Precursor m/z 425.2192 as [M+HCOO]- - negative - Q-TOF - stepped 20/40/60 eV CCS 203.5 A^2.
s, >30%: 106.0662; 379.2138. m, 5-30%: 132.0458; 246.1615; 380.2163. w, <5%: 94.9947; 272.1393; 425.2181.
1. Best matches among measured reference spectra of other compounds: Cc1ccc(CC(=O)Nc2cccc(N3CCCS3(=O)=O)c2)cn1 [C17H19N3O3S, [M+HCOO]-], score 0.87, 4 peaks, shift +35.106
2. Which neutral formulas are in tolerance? C22H28N4O2 (-0.6 ppm), C17H31F3N4S (-3.0 ppm), C17H34ClFN4S (+8.7 ppm); 42 CHNOPSFCl formulas within 10 ppm
3. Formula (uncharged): C22H28N4O2
4. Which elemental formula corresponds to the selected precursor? C23H29N4O4-
5. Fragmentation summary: 379.2138 C22H27N4O2-; 272.1393 C15H18N3O2-; 246.1615 C14H20N3O-; 132.0458 C8H6NO-; 106.0662 C7H8N-
6. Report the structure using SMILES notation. C(C(=O)NCC1CCCN(C(=O)Cc2cnccc2C)C1)c1cnccc1C
7. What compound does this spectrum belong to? 2-(4-methylpyridin-3-yl)-N-({1-[2-(4-methylpyridin-3-yl)acetyl]piperidin-3-yl}methyl)acetamide
